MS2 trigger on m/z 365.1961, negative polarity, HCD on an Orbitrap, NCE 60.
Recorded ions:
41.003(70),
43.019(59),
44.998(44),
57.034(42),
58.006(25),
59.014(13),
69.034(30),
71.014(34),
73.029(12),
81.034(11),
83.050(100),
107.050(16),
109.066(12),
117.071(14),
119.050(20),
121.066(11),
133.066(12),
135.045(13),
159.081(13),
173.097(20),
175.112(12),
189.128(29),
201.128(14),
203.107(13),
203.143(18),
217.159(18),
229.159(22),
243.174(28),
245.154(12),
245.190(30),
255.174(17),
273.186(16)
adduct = [M-H]-
formula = C20H30O6
smiles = CC1CCC2(C)C(CC(O)C(O)C23CO3)C1(C)CCC1=CC(O)OC1=O
